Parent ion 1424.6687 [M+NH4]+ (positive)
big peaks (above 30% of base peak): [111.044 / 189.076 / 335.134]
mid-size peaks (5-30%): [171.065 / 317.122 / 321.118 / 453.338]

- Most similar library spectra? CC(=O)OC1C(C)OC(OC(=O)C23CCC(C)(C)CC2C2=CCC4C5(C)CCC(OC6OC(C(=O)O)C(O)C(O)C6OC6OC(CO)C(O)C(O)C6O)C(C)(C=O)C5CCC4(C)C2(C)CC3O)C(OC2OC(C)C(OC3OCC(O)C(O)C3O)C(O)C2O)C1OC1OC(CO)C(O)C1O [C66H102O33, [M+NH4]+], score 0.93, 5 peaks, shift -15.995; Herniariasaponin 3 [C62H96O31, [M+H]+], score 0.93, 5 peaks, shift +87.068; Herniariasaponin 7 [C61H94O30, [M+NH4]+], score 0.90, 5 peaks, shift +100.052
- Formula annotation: C66H102O32
- Fragment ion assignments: 189.076 C8H13O5+; 171.065 C8H11O4+
- Pathway, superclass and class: Terpenoids > Triterpenoids > Oleanane triterpenoids
- Which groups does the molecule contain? carboxylic acid; ester; aldehyde; alcohol; glycoside
- Propose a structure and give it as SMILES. CC(=O)OC1C(C)OC(OC(=O)C23CCC(C)(C)CC2C2=CCC4C5(C)CCC(OC6OC(C(=O)O)C(O)C(O)C6OC6OC(CO)C(O)C(O)C6O)C(C)(C=O)C5CCC4(C)C2(C)CC3)C(OC2OC(C)C(OC3OCC(O)C(O)C3O)C(O)C2O)C1OC1OC(CO)C(O)C1O
- Best-known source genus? Gypsophila
- Instrument: Orbitrap ID-X
- Collision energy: 15% (normalized)
